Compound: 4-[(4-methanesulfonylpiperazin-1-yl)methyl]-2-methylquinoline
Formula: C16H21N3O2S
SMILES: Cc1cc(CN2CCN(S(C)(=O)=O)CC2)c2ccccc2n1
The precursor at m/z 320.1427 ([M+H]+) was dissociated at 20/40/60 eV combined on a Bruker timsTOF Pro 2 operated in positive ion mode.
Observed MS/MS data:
     Mass      RA % annotation
   97.076         6   C5H9N2+
  128.051         4
  143.073         4   C10H9N+
  144.081       100  C10H10N+
  156.081         5  C11H10N+
  157.089        10  C11H11N+
  177.070        23
  320.144        70 C16H22N3O2S+
Collision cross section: 172.8
